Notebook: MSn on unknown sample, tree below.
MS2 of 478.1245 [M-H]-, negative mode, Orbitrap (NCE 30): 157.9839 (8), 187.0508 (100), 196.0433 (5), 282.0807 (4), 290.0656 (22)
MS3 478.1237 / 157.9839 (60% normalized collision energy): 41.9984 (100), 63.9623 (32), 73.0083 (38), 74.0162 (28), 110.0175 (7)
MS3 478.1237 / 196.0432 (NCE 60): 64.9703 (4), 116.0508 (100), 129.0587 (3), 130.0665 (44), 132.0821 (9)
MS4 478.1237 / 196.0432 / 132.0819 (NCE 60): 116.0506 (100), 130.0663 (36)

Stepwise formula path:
C25H21FN3O4S-, minus C16H11FN2O2 gives C9H10NO2S-, minus O2S gives C9H10N-
1. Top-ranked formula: C25H22FN3O4S
2. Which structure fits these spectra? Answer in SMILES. CC1Cc2ccccc2N1S(=O)(=O)c1ccc(F)c(C(=O)Nc2ccc3c(c2)CCC(=O)N3)c1
